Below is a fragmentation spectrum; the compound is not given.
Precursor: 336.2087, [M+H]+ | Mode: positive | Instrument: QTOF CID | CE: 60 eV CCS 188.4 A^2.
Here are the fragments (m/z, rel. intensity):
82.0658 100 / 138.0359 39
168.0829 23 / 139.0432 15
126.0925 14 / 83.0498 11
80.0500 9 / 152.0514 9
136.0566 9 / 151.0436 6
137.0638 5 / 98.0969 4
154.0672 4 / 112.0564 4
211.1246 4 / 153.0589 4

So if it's [M+H]+, the molecule itself is 336.2087 - 1.0073 = 335.2014 Da.
Formula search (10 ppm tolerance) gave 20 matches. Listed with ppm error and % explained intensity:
C18H26FN3O2 +1.5 ppm, 99%
C21H25N3O +5.0 ppm, 93%
C11H23F2N9O +6.1 ppm, 78%
No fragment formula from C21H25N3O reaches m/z 136.0566, yet C18H26FN3O2 explains it as C8H7FN+.
On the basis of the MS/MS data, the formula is C18H26FN3O2 (+1.5 ppm; 7 rings and double bonds).
Annotated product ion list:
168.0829 C9H11FNO+, loss of C9H16N2O
139.0432 C7H6FNO+, loss of C11H21N2O
138.0359 C7H5FNO+, loss of C11H22N2O
126.0925 C7H12NO+, loss of C11H15FN2O
82.0658 C5H8N+, loss of C13H19FN2O2
Portions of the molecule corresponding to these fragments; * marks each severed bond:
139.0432 *N(*)c1ccc(F)cc1OC
138.0359 *N(*)c1ccc(F)cc1OC
126.0925 *C(=O)CC1CCNCC1
82.0658 *C1CCNCC1
Spectrum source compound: COc1cc(F)ccc1N1CCN(C(=O)CC2CCNCC2)CC1, C18H26FN3O2.
